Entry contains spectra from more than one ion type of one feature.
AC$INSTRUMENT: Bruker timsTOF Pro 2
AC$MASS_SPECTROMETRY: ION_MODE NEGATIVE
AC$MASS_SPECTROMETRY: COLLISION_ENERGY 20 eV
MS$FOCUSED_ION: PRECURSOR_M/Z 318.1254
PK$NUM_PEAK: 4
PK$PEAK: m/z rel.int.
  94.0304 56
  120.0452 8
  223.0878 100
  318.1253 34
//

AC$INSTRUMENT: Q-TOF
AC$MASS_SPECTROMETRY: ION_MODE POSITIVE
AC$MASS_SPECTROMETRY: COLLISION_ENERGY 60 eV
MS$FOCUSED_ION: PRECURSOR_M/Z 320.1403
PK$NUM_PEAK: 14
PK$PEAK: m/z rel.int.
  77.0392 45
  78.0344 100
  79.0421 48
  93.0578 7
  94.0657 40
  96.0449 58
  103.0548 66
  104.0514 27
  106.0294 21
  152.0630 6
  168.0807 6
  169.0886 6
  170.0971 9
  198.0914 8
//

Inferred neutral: 319.1327 from 318.1254 as [M-H]-; 319.1330 from 320.1403 as [M+H]+
Q: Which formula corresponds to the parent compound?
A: C19H17N3O2
Q: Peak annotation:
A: from the [M-H]- precursor, 223.0878 C14H11N2O-; 120.0452 C7H6NO-; 94.0304 C5H4NO-
Q: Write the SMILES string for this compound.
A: O=C(NC(Cn1ccccc1=O)c1ccccc1)c1ccncc1
